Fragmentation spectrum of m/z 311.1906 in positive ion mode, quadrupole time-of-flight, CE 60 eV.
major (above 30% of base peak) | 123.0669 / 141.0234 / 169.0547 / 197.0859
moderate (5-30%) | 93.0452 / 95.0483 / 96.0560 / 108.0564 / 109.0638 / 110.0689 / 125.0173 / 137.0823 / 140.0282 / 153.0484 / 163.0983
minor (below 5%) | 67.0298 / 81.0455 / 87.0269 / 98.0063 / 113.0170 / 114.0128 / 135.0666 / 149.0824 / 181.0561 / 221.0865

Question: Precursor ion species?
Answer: [M+H]+
Question: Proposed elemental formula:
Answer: C15H26N4OS
Question: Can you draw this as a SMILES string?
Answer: CC(C)(C)CC(CO)Nc1cc(N2CCSCC2)ncn1
